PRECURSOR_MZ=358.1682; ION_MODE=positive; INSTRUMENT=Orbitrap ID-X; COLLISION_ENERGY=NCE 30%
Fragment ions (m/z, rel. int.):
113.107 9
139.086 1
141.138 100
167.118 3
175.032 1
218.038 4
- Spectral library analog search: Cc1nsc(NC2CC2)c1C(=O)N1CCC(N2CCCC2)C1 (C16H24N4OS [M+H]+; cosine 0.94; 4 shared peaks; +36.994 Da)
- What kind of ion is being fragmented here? [M+H]+
- Neutral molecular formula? C18H23N5OS
- Identify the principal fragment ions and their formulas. 218.038 C10H8N3OS+; 141.138 C8H17N2+; 113.107 C6H13N2+
- Rings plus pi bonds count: 10
- Proposed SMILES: n1nc(-c2ccccc2)sc1CNC(=O)N1CCC(N2CCCC2)C1
